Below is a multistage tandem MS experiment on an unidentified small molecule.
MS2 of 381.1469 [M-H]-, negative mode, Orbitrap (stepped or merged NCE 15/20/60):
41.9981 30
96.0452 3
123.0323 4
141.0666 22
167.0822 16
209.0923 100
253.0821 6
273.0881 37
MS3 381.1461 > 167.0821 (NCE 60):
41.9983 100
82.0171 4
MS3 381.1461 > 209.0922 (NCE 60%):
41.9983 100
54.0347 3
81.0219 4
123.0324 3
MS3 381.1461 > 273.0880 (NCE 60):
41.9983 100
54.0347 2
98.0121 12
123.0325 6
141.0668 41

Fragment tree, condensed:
C18H22FN2O6- -(C10H11FO4)-> C8H11N2O2-
C18H22FN2O6- -(C8H9FO3)-> C10H13N2O3-
C18H22FN2O6- -(C4H9FO2)-> C14H13N2O4-
Formula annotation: C18H23FN2O6. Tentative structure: CC(C)C(NC(=O)OCc1ccccc1)C(=O)NC(CC(=O)O)C(=O)CF.
